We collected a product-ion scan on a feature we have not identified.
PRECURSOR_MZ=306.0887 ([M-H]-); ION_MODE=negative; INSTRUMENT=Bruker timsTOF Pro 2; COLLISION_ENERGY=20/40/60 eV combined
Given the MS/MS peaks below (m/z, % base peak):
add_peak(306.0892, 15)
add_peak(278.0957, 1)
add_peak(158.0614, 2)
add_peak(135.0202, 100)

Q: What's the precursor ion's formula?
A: C17H12N3O3-
Q: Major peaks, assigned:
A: 135.0202 C6H3N2O2-
Q: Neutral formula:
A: C17H13N3O3
Q: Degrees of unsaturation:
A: 13
Q: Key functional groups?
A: benzene ring, pyridine
Q: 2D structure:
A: Cc1ccc(-c2cnc(Cn3c(=O)oc4cccnc43)o2)cc1
